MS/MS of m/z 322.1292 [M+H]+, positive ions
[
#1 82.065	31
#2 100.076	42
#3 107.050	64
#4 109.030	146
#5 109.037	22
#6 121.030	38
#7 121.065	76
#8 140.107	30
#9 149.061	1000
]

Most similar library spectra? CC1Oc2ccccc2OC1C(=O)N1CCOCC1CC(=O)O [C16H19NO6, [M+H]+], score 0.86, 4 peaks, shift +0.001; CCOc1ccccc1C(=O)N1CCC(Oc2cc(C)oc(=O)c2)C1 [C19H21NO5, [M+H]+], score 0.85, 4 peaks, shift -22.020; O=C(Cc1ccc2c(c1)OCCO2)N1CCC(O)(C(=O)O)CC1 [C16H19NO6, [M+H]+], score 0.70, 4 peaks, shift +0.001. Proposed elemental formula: C16H19NO6. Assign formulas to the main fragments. 149.061 C9H9O2+; 121.065 C8H9O+; 121.030 C7H5O2+; 109.030 C6H5O2+; 107.050 C7H7O+; 100.076 C5H10NO+; 82.065 C5H8N+. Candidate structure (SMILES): O=C(NC1(C(=O)O)CCOCC1)C1Oc2ccccc2OC1C. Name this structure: 4-(3-methyl-2,3-dihydro-1,4-benzodioxine-2-amido)oxane-4-carboxylic acid. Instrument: Bruker timsTOF Pro 2. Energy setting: 40 eV. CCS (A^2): 165.2.
